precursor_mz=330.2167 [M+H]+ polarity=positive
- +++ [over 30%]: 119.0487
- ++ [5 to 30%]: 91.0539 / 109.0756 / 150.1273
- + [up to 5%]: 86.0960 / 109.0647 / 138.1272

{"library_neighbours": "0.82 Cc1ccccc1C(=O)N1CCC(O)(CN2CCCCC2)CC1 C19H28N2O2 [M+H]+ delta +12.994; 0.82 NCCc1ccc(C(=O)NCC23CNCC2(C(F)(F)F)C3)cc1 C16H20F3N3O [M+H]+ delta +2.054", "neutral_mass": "329.2103", "formula": "C19H27N3O2", "precursor_ion": "C19H28N3O2+", "fragments": "150.1273 C10H16N+, 138.1272 C9H16N+, 119.0487 C8H7O+, 109.0756 C6H9N2+, 91.0539 C7H7+", "rdbe": "8", "smiles": "Cc1ccc(C(=O)N2CCC(C(N)=O)(N3CCCCC3)CC2)cc1", "instrument": "Orbitrap ID-X", "collision_energy": "60% (normalized)"}
